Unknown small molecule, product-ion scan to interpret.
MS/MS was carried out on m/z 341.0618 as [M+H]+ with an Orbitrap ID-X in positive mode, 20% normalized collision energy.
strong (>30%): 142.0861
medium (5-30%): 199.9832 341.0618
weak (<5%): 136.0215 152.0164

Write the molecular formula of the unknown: C14H16N2O4S2
Q: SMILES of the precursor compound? CCC1C(C(=O)O)CCN1S(=O)(=O)c1cnc2ccsc2c1
